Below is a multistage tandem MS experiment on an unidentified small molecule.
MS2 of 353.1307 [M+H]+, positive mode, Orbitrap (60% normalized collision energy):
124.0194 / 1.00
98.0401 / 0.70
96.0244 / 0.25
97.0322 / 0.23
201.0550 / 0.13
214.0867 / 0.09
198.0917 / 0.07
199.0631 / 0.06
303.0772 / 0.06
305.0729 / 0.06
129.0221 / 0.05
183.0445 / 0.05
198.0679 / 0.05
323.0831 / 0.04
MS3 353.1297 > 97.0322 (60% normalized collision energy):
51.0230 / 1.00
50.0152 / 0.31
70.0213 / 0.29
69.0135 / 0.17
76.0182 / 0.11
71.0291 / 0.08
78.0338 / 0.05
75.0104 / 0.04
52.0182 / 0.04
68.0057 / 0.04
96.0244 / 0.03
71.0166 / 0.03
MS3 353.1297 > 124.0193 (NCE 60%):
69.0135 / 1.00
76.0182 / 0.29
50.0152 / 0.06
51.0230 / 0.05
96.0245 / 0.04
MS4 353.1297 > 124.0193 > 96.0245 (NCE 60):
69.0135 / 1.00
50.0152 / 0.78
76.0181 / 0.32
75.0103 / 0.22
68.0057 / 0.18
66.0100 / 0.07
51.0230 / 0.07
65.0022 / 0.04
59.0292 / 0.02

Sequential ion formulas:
C20H18FN2O3+ -(C15H14NO3)-> C5H4FN+
C20H18FN2O3+ -(C14H15NO2)-> C6H3FNO+ -(CO)-> C5H3FN+
Q: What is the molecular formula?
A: C20H17FN2O3
Q: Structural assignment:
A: c1(-c2cc(OC)ccc2OC)ccc(NC(=O)c2ccncc2F)cc1
Q: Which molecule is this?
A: Synta66
